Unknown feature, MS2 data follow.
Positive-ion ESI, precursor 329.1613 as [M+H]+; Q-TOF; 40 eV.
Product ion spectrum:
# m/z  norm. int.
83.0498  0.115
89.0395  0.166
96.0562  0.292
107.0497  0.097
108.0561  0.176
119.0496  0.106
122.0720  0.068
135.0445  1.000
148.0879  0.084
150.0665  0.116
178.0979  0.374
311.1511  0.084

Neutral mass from [M+H]+: 329.1613 - 1.0073 = 328.1540 Da.
formula_candidates=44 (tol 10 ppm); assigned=C17H20N4O3; error=+1.5 ppm; rdbe=10
Assign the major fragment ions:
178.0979 C9H12N3O+, loss of C8H9NO2
150.0665 C7H8N3O+, loss of C10H13NO2
135.0445 C8H7O2+, loss of C9H14N4O
119.0496 C8H7O+, loss of C9H14N4O2
108.0561 C5H6N3+, loss of C12H15NO3
107.0497 C7H7O+, loss of C10H14N4O2
96.0562 C4H6N3+, loss of C13H15NO3
89.0395 C7H5+, loss of C10H16N4O3
83.0498 C5H7O+, loss of C12H14N4O2
Suggested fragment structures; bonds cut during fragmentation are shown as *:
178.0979 *C1CCOCC1Nc1ccncn1
150.0665 *COCC(*)Nc1ccncn1
135.0445 *C(=O)c1cccc(CO)c1
119.0496 *Cc1cccc(C(*)=O)c1
The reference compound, O=C(NC1CCOCC1Nc1ccncn1)c1cccc(CO)c1, has the formula C17H20N4O3.
